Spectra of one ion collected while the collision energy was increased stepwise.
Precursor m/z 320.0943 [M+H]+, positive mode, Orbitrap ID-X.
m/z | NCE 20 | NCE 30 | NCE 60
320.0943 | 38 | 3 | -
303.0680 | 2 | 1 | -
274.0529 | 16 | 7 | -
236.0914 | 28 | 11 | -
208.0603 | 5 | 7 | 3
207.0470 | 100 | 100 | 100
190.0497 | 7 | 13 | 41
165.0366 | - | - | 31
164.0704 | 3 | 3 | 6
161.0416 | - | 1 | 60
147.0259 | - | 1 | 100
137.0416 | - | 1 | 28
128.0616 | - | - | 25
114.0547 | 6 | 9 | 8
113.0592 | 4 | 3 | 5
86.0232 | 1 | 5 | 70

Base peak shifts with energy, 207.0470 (C11H11O2S+) first, then 147.0259 (C9H7S+) at the top of the ramp.
Q: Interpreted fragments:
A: 274.0529 C14H12NO3S+; 236.0914 C12H14NO4+; 207.0470 C11H11O2S+; 190.0497 C10H8NO3+; 165.0366 C9H9OS+; 161.0416 C10H9S+; 147.0259 C9H7S+; 137.0416 C8H9S+
Q: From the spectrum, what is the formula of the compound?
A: C16H17NO4S
Q: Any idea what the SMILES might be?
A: CCOC(=O)C1=C(N)OC2=C(C(=O)CCC2)C1c1cccs1
